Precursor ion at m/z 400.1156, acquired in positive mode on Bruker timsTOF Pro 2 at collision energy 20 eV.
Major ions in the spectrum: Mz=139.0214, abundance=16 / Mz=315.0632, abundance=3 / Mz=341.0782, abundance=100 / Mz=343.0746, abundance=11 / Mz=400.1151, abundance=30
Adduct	[M+H]+
Formula	C20H21N3O2S2
Fragments	341.0782 C18H17N2OS2+, 139.0214 C7H7OS+
Smiles	CC(=O)NC(C)c1ccc(-c2csc(NC(=O)c3cc(C)c(C)s3)n2)cc1
